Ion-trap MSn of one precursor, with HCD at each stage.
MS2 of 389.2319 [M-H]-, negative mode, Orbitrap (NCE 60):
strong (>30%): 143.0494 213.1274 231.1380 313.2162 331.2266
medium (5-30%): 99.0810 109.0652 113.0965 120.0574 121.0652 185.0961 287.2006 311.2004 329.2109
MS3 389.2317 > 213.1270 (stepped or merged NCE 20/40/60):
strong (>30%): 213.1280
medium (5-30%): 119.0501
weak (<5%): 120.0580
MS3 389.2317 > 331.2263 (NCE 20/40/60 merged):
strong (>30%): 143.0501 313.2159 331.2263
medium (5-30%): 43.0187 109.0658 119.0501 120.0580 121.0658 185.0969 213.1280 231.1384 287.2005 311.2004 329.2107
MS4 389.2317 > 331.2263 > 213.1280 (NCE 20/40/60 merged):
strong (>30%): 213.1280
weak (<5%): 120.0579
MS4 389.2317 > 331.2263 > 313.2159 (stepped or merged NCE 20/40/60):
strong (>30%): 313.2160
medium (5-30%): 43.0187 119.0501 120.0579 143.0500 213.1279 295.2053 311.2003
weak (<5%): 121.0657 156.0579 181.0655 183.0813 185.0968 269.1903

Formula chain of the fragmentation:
C23H33O5- -(C8H16O4)-> C15H17O-
C23H33O5- -(C2H2O2)-> C21H31O3- -(C6H14O2)-> C15H17O-
C23H33O5- -(C2H2O2)-> C21H31O3- -(H2O)-> C21H29O2-
Provide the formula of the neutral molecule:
C23H34O5
Structure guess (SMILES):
CCCCCC(O)CCC1C(O)CC2Cc3c(cccc3OCC(=O)O)CC21
Which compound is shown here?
Treprostinil
